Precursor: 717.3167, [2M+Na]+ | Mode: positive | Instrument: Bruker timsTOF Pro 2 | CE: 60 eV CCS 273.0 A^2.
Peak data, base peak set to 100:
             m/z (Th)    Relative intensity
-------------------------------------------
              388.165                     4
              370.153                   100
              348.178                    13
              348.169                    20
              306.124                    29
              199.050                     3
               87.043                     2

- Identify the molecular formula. C21H21N3O2
- What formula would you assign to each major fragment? 370.153 C21H21N3NaO2+; 306.124 C18H16N3O2+; 199.050 C11H7N2O2+
- Annotation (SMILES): Cc1cccc(C(C)C)c1NC(=O)c1cccc(Oc2cnccn2)c1
